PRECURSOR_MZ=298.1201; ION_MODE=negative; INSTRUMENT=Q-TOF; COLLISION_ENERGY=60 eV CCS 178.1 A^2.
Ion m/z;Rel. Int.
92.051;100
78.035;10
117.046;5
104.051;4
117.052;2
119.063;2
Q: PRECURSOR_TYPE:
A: [M-H]-
Q: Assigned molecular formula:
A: C16H17N3O3
Q: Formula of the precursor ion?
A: C16H16N3O3-
Q: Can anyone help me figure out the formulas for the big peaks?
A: 117.046 C7H5N2-; 104.051 C7H6N-; 92.051 C6H6N-; 78.035 C5H4N-
Q: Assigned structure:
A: N(C(=O)c1cc(CC)ccn1)C(Cc1ccncc1)C(=O)O
